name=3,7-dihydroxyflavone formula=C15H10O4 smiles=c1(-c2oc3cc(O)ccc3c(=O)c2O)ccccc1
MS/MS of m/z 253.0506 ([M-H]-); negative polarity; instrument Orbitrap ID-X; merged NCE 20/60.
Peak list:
Strong [> 30 %]: [253.0506 [C15H9O4-]]
Medium [5–30 %]: [180.0578 195.0448 197.0605 208.0527 [C14H8O2-] 223.0399]
Weak [≤ 5 %]: [91.0186 92.0264 152.0628 169.0656 225.0556 [C14H9O3-] 236.0477 [C15H8O3-]]
